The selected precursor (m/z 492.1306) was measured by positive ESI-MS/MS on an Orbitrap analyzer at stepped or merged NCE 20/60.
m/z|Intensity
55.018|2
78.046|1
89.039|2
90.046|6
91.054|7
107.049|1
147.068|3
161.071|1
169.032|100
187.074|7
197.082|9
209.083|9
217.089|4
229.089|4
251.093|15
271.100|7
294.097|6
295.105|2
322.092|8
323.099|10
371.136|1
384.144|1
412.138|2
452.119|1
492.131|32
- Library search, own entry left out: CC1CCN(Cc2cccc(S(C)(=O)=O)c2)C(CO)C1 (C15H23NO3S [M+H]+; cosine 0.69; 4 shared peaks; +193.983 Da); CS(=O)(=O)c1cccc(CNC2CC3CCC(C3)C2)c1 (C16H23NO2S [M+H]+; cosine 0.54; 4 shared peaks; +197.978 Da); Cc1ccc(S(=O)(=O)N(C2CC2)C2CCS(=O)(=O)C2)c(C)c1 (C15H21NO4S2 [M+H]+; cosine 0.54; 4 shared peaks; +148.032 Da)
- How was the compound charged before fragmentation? [M+H]+
- Candidate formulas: C18H24F6N3O2PS (+0.4 ppm), C27H17N5O5 (+0.7 ppm), C20H23ClN7O4P (-0.9 ppm), C22H20F3N5O3S (-1.2 ppm), C29H27Cl2NS (-1.6 ppm); 197 CHNOPSFCl formulas within 5 ppm
- Chemical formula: C22H20F3N5O3S
- Formula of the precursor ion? C22H21F3N5O3S+
- Assign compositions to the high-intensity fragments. 322.092 C14H11F3N5O+, 251.093 C14H11N4O+, 209.083 C12H9N4+, 169.032 C6H3F2N4+, 91.054 C7H7+
- What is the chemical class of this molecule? Organoheterocyclic compounds > Quinolines and derivatives > Quinolones and derivatives
- Structure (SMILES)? c1c(CNc2nc(Nc3ccc4c(c3)CCC(=O)N4)ncc2C(F)(F)F)cccc1S(C)(=O)=O
